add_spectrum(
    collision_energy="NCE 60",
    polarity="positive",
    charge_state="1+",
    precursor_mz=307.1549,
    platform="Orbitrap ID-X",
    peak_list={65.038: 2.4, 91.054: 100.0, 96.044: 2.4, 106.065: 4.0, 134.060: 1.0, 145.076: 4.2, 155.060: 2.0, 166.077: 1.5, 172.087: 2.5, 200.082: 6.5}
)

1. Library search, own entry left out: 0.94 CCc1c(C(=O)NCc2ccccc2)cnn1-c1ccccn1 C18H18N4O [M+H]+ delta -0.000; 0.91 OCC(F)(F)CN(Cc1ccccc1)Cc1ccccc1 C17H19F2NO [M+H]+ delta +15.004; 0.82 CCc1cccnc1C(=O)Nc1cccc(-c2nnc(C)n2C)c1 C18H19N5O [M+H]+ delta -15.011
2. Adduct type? [M+H]+
3. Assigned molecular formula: C18H18N4O
4. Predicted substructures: benzene ring; pyrimidine
5. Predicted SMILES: c1ccccc1CN(Cc1ccccc1)c1nc(=O)cc(N)[nH]1
